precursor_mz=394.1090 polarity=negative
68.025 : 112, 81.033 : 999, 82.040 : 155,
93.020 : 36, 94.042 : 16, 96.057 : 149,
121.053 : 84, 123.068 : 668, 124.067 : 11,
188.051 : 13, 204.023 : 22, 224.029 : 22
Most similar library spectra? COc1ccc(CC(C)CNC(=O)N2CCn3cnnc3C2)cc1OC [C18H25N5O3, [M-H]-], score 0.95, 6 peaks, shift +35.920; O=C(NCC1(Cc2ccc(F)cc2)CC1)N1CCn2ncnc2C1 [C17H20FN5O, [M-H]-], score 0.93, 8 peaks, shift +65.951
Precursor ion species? [M+HCOO]-
Candidate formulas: C16H17ClFN5O (+0.7 ppm), C15H17FN5O2P (+1.2 ppm), C11H17ClF5N5 (+4.4 ppm); 86 CHNOPSFCl formulas within 10 ppm
Give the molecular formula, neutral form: C16H17ClFN5O
Enter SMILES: O=C(NCC1(c2ccc(F)cc2Cl)CC1)N1CCn2ncnc2C1
MS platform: Bruker timsTOF Pro 2
Collision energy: 60 eV
CCS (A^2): 183.9
